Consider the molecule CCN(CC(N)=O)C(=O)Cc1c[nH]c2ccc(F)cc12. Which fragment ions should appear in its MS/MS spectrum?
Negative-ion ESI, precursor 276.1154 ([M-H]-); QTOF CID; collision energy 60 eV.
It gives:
126.035=100%(C9H4N-) 146.040=12%(C9H5FN-) 160.056=7%(C10H7FN-) 101.071=6%(C4H9N2O-) 134.040=4%(C8H5FN-)
CCS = 169.5
